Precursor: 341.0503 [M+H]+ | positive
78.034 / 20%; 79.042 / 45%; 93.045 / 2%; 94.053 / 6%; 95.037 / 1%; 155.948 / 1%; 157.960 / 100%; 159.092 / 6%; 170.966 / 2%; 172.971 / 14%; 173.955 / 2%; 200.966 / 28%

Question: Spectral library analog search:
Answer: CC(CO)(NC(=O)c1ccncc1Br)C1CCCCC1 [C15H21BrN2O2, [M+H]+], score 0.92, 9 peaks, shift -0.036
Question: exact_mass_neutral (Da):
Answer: 340.0423
Question: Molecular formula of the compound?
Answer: C14H17BrN2O3
Question: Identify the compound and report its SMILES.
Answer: c1cncc(Br)c1C(=O)NC1(CC(=O)OC)CCCC1
Question: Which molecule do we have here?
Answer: methyl 2-[1-(3-bromopyridine-4-amido)cyclopentyl]acetate
Question: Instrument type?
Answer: Bruker timsTOF Pro 2
Question: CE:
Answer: 60 eV
Question: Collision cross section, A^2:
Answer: 172.5
